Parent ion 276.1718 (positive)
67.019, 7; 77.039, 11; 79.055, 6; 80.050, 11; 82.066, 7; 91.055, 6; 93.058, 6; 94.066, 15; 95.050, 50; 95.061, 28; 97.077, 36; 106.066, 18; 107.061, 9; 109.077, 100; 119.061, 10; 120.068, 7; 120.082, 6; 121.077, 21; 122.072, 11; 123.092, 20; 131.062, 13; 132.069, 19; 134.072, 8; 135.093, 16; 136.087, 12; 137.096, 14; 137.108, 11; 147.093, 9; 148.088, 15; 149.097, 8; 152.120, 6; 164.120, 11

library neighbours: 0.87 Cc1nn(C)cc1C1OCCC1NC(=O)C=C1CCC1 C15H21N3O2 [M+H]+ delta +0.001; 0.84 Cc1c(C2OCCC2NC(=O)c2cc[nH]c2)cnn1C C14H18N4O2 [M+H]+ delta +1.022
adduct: [M+H]+
candidate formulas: C8H21N9S (+1.7 ppm), C13H26NO3P (-1.8 ppm), C15H21N3O2 (+4.2 ppm), C12H25N3O2S (-8.1 ppm), C8H18FN9O (+9.8 ppm); 11 CHNOPSFCl formulas within 10 ppm
formula: C15H21N3O2
fragments: 121.077 C7H9N2+; 109.077 C6H9N2+; 97.077 C5H9N2+; 95.061 C5H7N2+; 95.050 C6H7O+
name: 2-cyclobutylidene-N-[(2R,3S)-2-(1,5-dimethyl-1H-pyrazol-4-yl)oxolan-3-yl]acetamide
smiles: Cc1c(C2OCCC2NC(=O)C=C2CCC2)cnn1C
instrument: Bruker timsTOF Pro 2
collision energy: 60 eV
